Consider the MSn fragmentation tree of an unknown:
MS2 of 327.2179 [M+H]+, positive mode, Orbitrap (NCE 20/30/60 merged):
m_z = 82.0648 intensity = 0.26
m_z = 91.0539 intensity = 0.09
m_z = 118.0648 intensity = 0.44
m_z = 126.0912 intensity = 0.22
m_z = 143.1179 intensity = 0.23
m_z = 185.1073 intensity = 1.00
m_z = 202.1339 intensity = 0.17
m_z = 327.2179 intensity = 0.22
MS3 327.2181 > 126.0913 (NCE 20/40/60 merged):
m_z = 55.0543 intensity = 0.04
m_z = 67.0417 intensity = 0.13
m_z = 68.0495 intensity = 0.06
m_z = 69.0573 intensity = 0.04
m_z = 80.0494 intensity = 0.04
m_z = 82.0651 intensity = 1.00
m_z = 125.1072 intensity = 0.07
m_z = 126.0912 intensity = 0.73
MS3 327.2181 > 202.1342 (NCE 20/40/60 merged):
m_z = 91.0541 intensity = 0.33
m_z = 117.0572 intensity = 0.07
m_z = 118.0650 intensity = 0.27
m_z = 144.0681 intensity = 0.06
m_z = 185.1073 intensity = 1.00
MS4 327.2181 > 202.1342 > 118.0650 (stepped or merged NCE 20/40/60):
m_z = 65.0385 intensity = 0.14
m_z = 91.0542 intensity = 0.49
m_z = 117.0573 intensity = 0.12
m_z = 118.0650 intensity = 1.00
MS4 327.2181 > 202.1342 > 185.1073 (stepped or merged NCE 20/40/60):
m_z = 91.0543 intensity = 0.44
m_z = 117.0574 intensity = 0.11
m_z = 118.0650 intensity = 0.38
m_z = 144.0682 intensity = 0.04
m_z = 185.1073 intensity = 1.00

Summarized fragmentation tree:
C19H27N4O+ -(C12H15N3)-> C7H12NO+
C19H27N4O+ -(C7H11NO)-> C12H16N3+ -(H3N)-> C12H13N2+
Question: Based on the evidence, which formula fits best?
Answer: C19H26N4O
Question: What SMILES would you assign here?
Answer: CCC(NC(=O)CCC1CCNC1)c1ncc(-c2ccccc2)[nH]1
